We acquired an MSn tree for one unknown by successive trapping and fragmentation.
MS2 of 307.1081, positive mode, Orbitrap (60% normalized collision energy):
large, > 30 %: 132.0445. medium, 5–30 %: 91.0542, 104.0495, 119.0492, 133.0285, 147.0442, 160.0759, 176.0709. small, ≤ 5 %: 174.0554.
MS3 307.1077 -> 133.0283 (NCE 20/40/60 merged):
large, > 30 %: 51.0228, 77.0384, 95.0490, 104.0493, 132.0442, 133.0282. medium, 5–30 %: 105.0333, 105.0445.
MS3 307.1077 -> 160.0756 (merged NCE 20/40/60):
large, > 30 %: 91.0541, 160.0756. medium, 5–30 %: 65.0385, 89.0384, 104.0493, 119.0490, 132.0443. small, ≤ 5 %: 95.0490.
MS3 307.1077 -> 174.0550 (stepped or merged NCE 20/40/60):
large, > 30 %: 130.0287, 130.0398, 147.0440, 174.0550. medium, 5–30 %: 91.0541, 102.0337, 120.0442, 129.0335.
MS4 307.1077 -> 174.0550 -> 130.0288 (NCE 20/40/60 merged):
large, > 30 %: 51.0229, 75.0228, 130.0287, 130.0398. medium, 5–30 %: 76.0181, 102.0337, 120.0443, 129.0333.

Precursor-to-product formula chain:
C18H15N2O3+ -(C10H10N2O)-> C8H5O2+
C18H15N2O3+ -(C8H5NO2)-> C10H10NO+
C18H15N2O3+ -(C8H7NO)-> C10H8NO2+ -(C2H4O)-> C8H4NO+
adduct: [M+H-H2O]+
formula: C18H16N2O4
smiles: O=C1c2ccccc2C(O)N1CCN1C(=O)c2ccccc2C1O
